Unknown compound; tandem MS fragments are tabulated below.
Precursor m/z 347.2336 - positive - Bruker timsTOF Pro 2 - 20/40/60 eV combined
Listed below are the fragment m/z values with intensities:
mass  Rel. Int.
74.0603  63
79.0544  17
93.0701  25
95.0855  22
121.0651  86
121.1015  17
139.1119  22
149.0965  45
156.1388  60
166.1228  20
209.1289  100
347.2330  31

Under [M+H]+, neutral M equals 347.2336 - 1.0073 = 346.2263 Da.
Against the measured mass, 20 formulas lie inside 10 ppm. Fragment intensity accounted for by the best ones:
C20H30N2O3 +2.0 ppm, 100%
C14H31N6O2P +4.9 ppm, 100%
C13H27FN8O2 +6.4 ppm, 100%
C16H26N8O +9.7 ppm, 79%
Fragment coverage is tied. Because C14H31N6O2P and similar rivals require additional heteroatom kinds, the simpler C20H30N2O3 is chosen (+2.0 ppm; RDBE 7).
Breaking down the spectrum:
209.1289 C11H17N2O2+, loss of C9H14O
166.1228 C10H16NO+, loss of C10H15NO2
156.1388 C9H18NO+, loss of C11H13NO2
149.0965 C10H13O+, loss of C10H18N2O2
139.1119 C9H15O+, loss of C11H16N2O2
121.0651 C8H9O+, loss of C12H22N2O2
95.0855 C7H11+, loss of C13H20N2O3
93.0701 C7H9+, loss of C13H22N2O3
74.0603 C3H8NO+, loss of C17H23NO2
The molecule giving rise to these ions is COc1cccc(CC(C)NC(=O)NC2CCOC3(CCCC3)C2)c1 (C20H30N2O3).
